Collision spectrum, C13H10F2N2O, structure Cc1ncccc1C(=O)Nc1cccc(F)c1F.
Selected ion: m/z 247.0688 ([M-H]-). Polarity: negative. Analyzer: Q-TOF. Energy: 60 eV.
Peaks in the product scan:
Low: 75.024 [C6H3-], 89.999, 102.033, 116.024, 141.047, 153.045, 206.050, 207.057 [C13H7N2O-], 224.040. Mid: 89.002 [C6HO-], 92.051 [C6H6N-], 100.019 [C7H2N-], 108.025 [C6H3FN-], 116.014 [C7H2NO-], 178.054. High: 88.019 [C6H2N-], 117.046 [C7H5N2-], 128.032 [C6H4F2N-], 136.021 [C7H3FNO-].
CCS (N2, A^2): 150.6
